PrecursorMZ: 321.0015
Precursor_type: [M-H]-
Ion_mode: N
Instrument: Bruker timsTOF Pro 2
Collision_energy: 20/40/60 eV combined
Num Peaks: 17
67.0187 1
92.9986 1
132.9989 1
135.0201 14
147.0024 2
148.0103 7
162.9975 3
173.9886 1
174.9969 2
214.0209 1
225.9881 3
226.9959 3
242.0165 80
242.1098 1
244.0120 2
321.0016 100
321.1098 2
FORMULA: C13H10N2O4S2
SMILES: CS(=O)(=O)c1ccc2nc(NC(=O)c3ccco3)sc2c1
